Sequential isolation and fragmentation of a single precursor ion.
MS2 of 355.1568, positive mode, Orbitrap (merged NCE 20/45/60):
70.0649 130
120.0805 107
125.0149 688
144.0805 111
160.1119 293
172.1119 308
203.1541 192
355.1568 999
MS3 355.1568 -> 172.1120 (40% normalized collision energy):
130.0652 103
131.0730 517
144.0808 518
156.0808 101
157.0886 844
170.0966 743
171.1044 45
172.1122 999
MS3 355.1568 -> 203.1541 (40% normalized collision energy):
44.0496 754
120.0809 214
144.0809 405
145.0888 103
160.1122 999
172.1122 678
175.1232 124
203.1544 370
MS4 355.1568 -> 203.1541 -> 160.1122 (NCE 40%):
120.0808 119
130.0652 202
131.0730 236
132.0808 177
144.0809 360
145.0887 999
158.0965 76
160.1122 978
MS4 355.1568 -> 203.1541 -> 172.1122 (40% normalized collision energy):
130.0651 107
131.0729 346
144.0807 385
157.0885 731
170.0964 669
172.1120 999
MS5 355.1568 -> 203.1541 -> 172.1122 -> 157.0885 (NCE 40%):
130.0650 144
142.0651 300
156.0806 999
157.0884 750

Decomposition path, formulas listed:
C21H24ClN2O+ -(C9H10ClNO)-> C12H14N+
C21H24ClN2O+ -(C8H5ClO)-> C13H19N2+ -(C2H5N)-> C11H14N+
C21H24ClN2O+ -(C8H5ClO)-> C13H19N2+ -(CH5N)-> C12H14N+ -(CH3)-> C11H11N+
ADDUCT	[M+H]+
FORMULA	C21H23ClN2O
SMILES	Cc1ccc2c(c1)C1CN(C)CCC1N2C(=O)Cc1ccc(Cl)cc1
